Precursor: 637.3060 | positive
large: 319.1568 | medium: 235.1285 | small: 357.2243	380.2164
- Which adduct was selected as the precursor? [2M+H]+
- Neutral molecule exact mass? 318.1492
- Molecular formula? C16H19FN4O2
- Instrument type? Bruker timsTOF Pro 2
- Which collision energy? 20 eV
- CCS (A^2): 242.7
